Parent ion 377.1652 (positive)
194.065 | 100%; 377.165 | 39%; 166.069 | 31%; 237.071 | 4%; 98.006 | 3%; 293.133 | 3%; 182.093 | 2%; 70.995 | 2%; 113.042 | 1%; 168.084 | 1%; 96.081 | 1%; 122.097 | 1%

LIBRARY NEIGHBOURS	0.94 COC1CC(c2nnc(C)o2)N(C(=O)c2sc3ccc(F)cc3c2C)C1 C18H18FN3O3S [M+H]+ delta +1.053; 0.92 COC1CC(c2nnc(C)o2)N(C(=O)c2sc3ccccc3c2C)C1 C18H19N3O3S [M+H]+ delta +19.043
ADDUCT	[M+H]+
NEUTRAL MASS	376.1569
FORMULA	C18H24N4O3S
FRAGMENTS	293.133 C15H21N2O2S+; 237.071 C11H13N2O2S+; 194.065 C10H12NOS+; 166.069 C9H12NS+; 98.006 C4H4NS+
SMILES	COC1CC(c2nnc(C)o2)N(C(=O)c2sc(C3CCCC3)nc2C)C1
INSTRUMENT	Bruker timsTOF Pro 2
COLLISION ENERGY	stepped 20/40/60 eV
CCS	187.6
